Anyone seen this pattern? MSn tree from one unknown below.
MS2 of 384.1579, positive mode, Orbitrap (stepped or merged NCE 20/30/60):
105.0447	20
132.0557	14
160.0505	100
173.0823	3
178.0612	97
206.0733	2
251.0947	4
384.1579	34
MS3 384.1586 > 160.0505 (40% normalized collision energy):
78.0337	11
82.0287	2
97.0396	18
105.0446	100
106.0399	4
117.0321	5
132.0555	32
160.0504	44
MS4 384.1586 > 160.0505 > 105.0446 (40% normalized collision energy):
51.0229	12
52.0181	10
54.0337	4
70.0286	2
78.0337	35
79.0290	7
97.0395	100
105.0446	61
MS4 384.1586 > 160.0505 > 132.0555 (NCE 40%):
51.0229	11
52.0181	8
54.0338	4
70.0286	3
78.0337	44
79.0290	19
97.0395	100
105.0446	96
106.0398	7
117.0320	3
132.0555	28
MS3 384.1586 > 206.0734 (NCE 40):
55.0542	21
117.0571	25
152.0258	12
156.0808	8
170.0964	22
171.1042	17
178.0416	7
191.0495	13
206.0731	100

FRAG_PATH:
C20H23ClN5O+ -(C12H17ClN2)-> C8H6N3O+ -(C2HNO)-> C6H5N2+
C20H23ClN5O+ -(C12H17ClN2)-> C8H6N3O+ -(CO)-> C7H6N3+
C20H23ClN5O+ -(C8H10N4O)-> C12H13ClN+
Adduct	[M+H]+
Formula	C20H22ClN5O
Smiles	Cc1ccc(Cl)cc1N1CCC(CNC(=O)c2c(C)nn3cccnc23)C1
